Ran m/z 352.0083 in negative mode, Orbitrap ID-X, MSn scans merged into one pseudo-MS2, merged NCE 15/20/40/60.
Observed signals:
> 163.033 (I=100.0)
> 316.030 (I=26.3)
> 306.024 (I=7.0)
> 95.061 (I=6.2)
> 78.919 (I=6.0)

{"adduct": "[M+Cl]-", "formula": "C15H12ClN3OS", "smiles": "Cc1cccc2sc(NC(=O)Nc3ccc(Cl)cc3)nc12", "name": "N-(4-chlorophenyl)-N'-(4-methyl-1,3-benzothiazol-2-yl)urea"}
